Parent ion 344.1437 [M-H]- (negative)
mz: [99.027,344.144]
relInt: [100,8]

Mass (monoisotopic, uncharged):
345.1511
Formula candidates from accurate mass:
C18H23N3O2S (-0.4 ppm), C16H17F2N7 (-1.1 ppm), C10H25ClFN7OS (-1.2 ppm), C11H20FN9OS (+4.1 ppm); 27 CHNOPSFCl formulas within 5 ppm
Which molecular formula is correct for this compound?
C18H23N3O2S
Identify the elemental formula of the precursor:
C18H22N3O2S-
Structural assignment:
CCCc1nnsc1C(=O)NCC1(c2ccccc2)CCOCC1
Instrument:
Orbitrap ID-X
CE:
NCE 15
